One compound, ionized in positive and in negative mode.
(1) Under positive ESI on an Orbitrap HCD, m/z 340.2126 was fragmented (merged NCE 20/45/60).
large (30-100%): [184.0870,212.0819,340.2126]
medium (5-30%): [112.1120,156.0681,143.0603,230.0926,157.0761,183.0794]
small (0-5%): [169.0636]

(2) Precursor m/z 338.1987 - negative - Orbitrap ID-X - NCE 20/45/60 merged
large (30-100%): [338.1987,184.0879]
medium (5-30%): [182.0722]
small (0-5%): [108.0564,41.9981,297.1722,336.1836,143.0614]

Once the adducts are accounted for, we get 339.2053 from 340.2126 as [M+H]+, 339.2060 from 338.1987 as [M-H]-.
Formula: C19H25N5O
Fragments: from the [M+H]+ precursor, 212.0819 C12H10N3O+; 184.0870 C11H10N3+; 157.0761 C10H9N2+; 156.0681 C10H8N2+; 112.1120 C7H14N+
Smiles: Cc1ccc(Nc2cccc(C(=O)NCC3(C)CCNCC3)c2)nn1
Name: N-[(4-methylpiperidin-4-yl)methyl]-3-[(6-methylpyridazin-3-yl)amino]benzamide
